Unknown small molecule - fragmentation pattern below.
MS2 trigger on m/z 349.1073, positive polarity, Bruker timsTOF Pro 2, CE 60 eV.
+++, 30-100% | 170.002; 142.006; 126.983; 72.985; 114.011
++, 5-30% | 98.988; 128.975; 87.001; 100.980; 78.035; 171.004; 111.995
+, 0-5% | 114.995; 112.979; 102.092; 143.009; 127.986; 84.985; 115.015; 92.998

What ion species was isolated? [M+H]+. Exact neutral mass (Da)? 348.0989. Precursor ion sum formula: C16H18ClN4O3+. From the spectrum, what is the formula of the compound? C16H17ClN4O3. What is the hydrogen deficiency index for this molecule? 10. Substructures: amide; methoxy; pyridine; pyrrolidine; aryl chloride. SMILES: COc1ncc(C(=O)N2CCC(c3nc(C4CC4)no3)C2)cc1Cl.
